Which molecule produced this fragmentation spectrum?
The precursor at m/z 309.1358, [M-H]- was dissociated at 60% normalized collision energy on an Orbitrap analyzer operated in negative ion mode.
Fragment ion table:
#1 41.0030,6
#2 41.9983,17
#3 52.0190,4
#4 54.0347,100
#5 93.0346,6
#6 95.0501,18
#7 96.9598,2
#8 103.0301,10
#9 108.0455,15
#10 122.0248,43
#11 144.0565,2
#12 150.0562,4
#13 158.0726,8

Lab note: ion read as [M-H]-, so M = 309.1358 + 1.0073 = 310.1431 Da.
The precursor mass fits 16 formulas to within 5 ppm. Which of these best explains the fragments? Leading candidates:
C8H20FN8O2P 0.0 ppm, 94%
C17H18N4O2 +0.3 ppm, 99%
C9H20ClFN8O -0.6 ppm, 91%
C14H19FN4O3 -3.4 ppm, 99%
Result: C17H18N4O2 (+0.3 ppm, RDBE 11). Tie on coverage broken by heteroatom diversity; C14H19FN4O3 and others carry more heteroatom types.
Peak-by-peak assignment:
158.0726 C9H8N3-, loss of C8H9NO2
122.0248 C6H4NO2-, loss of C11H13N3
108.0455 C6H6NO-, loss of C11H11N3O
95.0501 C6H7O-, loss of C11H10N4O
93.0346 C6H5O-, loss of C11H12N4O
41.9983 CNO-, loss of C16H17N3O; cyanate
41.0030 C2HO-, loss of C15H16N4O
The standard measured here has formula C17H18N4O2 and structure Cc1cc(C(=O)NCc2cc(-c3ccncc3)nn2C)c(C)o1.
